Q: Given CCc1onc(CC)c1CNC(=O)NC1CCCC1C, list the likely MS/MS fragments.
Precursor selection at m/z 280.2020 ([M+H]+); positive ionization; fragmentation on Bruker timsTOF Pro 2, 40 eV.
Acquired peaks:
77.039 9
80.050 11 C5H6N+
81.058 6 C5H7N+
82.066 36 C5H8N+
83.086 7 C6H11+
91.055 8
93.070 5
94.066 6 C6H8N+
95.073 8 C6H9N+
98.097 10 C6H12N+
100.076 7 C5H10NO+
108.082 6 C7H10N+
110.060 26 C6H8NO+
110.097 29 C7H12N+
120.082 4 C8H10N+
125.071 7 C6H9N2O+
126.092 100 C7H12NO+
138.092 17 C8H12NO+
143.119 6 C7H15N2O+
181.098 49 C9H13N2O2+
CCS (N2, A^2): 172.5
